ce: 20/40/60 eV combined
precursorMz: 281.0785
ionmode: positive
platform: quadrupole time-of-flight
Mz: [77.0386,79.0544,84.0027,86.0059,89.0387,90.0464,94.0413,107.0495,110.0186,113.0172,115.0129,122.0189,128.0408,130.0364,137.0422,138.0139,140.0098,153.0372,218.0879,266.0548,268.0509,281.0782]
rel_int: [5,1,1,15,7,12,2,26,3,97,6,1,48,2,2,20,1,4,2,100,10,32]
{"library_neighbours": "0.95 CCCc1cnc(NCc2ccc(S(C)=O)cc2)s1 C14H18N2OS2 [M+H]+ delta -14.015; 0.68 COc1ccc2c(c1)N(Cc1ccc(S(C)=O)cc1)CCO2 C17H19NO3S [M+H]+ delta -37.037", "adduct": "[M+H]+", "formula": "C13H16N2OS2", "neutral_losses": "CH3 (a methyl radical) to 266.0548", "smiles": "C(C)c1cnc(NCc2ccc(S(C)=O)cc2)s1"}
